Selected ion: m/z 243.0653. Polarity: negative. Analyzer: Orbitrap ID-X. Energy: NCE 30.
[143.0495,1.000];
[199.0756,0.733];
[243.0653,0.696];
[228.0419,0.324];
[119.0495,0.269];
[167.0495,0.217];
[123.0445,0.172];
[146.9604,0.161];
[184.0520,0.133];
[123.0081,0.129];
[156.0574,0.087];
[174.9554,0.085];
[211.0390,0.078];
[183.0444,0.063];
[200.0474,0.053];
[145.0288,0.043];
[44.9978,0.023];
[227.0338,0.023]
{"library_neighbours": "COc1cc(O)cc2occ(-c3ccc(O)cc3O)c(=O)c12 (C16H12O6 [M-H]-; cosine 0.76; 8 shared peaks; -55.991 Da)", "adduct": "[M-H]-", "formula": "C14H12O4", "precursor_ion": "C14H11O4-", "fragments": "228.0419 C13H8O4-; 211.0390 C13H7O3-; 199.0756 C13H11O2-; 184.0520 C12H8O2-; 167.0495 C12H7O-; 123.0445 C7H7O2-; 123.0081 C6H3O3-; 119.0495 C8H7O-", "groups": "phenol, methoxy, benzene ring", "smiles": "COc1cc(C=Cc2ccc(O)cc2)oc(=O)c1", "name": "6-[2-(4-Hydroxyphenyl)ethenyl]-4-methoxypyran-2-one", "reported_from": "Alpinia roxburghii, Alpinia blepharocalyx"}
